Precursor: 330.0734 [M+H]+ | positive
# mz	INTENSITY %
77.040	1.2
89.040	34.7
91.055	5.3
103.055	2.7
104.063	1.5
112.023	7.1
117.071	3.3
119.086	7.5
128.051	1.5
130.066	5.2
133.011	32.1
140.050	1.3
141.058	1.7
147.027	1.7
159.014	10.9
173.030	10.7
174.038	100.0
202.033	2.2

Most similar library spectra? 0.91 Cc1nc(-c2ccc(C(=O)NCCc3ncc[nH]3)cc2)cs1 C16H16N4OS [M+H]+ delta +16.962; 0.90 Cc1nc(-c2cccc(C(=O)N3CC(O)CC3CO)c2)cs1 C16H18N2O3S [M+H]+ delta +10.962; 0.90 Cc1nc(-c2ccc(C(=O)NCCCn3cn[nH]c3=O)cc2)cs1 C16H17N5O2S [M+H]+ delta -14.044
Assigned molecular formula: C16H15N3OS2
Ion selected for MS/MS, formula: C16H16N3OS2+
Which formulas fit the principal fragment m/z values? 174.038 C10H8NS+, 173.030 C10H7NS+, 159.014 C9H5NS+, 130.066 C9H8N+, 112.023 C5H6NS+, 89.040 C7H5+
2D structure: Cc1nc(-c2cccc(C(=O)NC(C)c3nccs3)c2)cs1
MS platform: Bruker timsTOF Pro 2
Collision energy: 60 eV
Collision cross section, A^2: 181.1
